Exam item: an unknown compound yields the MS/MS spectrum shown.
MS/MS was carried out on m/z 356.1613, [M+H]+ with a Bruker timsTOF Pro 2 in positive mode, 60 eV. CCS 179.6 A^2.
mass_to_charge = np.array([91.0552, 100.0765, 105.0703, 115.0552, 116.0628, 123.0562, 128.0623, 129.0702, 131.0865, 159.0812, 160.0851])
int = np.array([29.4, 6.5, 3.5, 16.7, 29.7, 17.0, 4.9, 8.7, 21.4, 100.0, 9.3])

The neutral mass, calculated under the [M+H]+ assumption, is 356.1613 - 1.0073 = 355.1540 Da.
10 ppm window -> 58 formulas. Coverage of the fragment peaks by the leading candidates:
C12H21N9O2S +0.4 ppm, 96%
C16H22FN3O5 -0.9 ppm, 100%
C19H21N3O4 +2.3 ppm, 100%
C17H18FN7O -4.7 ppm, 96%
C13H22N7O3P +5.2 ppm, 100%
Result: C19H21N3O4 (+2.3 ppm, RDBE 11). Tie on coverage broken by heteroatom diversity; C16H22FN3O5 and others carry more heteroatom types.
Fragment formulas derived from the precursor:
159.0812 C11H11O+, loss of C8H11N3O3
131.0865 C10H11+, loss of C9H11N3O4
129.0702 C10H9+, loss of C9H13N3O4
128.0623 C10H8+, loss of C9H14N3O4
123.0562 C6H7N2O+, loss of C13H15NO3
116.0628 C9H8+, loss of C10H14N3O4
115.0552 C9H7+, loss of C10H15N3O4
105.0703 C8H9+, loss of C11H13N3O4
100.0765 C5H10NO+, loss of C14H12N2O3
Annotated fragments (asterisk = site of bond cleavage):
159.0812 *Cc1coc2c(C)c(C)ccc12
100.0765 *NC1(*)CCOCC1
All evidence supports C19H21N3O4 with the connectivity Cc1ccc2c(CC(=O)NC3(c4ncon4)CCOCC3)coc2c1C.
